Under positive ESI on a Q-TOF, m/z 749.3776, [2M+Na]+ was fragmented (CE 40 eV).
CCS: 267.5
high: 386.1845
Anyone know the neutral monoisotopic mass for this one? 363.1947
Formula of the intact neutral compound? C22H25N3O2
Formula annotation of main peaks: 386.1845 C22H25N3NaO2+
Calc. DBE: 12
